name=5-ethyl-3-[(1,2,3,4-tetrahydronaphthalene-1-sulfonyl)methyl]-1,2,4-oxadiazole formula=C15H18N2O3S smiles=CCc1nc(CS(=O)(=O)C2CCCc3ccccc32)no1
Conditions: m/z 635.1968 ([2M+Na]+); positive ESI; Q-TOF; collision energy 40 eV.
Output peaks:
m/z 135.054 height 100 label C5H8N2NaO+, m/z 199.015 height 34, m/z 131.087 height 6 label C10H11+, m/z 329.093 height 6 label C15H18N2NaO3S+
Ion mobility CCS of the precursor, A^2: 240.8
